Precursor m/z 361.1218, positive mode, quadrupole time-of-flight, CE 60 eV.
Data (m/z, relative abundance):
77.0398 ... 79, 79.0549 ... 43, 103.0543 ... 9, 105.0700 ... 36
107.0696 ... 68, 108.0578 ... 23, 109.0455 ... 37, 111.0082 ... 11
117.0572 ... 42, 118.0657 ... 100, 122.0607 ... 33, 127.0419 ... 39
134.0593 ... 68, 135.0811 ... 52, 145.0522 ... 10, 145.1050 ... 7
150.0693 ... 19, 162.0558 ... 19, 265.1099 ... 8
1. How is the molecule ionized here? [M+H]+
2. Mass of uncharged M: 360.1144
3. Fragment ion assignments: 135.0811 C9H11O+, 134.0593 C8H8NO+, 118.0657 C8H8N+, 117.0572 C8H7N+, 108.0578 C7H8O+, 105.0700 C8H9+, 79.0549 C6H7+, 77.0398 C6H5+
4. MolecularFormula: C18H20N2O4S
5. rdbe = 10
6. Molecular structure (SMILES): COc1ccc(CCNS(=O)(=O)c2ccc3c(c2)CCC(=O)N3)cc1
